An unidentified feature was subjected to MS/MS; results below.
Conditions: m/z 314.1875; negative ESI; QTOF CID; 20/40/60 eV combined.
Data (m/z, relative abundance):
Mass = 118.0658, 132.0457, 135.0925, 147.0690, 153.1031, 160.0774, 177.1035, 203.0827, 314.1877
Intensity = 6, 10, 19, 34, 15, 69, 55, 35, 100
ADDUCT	[M-H]-
FORMULA	C18H25N3O2
GROUPS	amide, urea, benzene ring
SMILES	CC(=O)Nc1ccc(CCNC(=O)NC(C2CC2)C2CC2)cc1
